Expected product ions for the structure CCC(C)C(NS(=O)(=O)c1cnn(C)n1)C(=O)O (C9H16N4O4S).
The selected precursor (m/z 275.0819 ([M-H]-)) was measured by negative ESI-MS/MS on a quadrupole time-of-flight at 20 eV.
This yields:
79.982 4 (H2NO2S-); 82.042 15 (C3H4N3-); 146.003 87 (C3H4N3O2S-); 161.014 100 (C3H5N4O2S-); 275.082 93 (C9H15N4O4S-)
Ion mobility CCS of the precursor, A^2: 159.1
